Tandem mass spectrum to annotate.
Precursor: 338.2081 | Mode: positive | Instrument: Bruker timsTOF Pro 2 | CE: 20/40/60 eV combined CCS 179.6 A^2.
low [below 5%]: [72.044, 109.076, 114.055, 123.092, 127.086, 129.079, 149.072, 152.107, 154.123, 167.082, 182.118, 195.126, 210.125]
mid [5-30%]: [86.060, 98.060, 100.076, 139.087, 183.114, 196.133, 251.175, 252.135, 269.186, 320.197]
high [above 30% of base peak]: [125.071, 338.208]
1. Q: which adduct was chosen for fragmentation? [M+H]+
2. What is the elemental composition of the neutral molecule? C17H27N3O4
3. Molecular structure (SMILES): Cc1nn(C)c(C)c1OCC(=O)N1CCOCC1C1CCCC1O
